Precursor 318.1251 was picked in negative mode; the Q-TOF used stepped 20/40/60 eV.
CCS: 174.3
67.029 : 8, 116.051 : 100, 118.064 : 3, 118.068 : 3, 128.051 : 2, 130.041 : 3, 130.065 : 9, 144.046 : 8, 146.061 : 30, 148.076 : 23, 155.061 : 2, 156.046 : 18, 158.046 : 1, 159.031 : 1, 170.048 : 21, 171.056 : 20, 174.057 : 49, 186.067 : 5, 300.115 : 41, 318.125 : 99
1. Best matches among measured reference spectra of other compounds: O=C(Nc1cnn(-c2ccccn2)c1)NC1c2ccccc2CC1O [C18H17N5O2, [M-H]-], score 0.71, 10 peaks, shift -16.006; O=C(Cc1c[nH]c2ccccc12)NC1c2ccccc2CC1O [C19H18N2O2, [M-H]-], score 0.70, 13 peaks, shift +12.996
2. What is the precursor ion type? [M-H]-
3. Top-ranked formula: C19H17N3O2
4. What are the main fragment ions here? 300.115 C19H14N3O-; 174.057 C10H8NO2-; 148.076 C9H10NO-; 146.061 C9H8NO-; 116.051 C8H6N-
5. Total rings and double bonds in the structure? 13
6. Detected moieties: amide; alcohol; benzene ring; pyrazole
7. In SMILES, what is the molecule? O=C(NC1c2ccccc2CC1O)c1ccccc1-n1cccn1
